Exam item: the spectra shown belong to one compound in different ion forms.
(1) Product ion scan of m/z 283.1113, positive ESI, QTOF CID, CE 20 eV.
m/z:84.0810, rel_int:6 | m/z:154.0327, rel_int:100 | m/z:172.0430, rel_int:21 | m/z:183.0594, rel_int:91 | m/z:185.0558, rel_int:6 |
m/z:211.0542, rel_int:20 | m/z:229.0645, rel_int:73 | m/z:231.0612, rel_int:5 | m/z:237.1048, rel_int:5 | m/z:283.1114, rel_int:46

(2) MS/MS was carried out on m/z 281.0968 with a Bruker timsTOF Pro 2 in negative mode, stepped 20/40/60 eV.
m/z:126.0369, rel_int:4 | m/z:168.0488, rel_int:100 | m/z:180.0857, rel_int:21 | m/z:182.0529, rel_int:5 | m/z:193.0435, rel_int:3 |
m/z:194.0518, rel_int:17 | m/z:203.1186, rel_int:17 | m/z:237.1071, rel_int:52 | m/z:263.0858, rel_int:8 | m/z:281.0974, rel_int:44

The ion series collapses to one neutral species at 282.1040 from 283.1113 as [M+H]+, 282.1041 from 281.0968 as [M-H]-.
formula: C13H18N2O3S
fragments: from the [M-H]- precursor, 263.0858 C13H15N2O2S-; 237.1071 C12H17N2OS-; 194.0518 C9H10N2OS-; 182.0529 C8H10N2OS-; 168.0488 C8H10NOS-
smiles: CC(C)c1nc(C(=O)N(CC(=O)O)CC2CC2)cs1
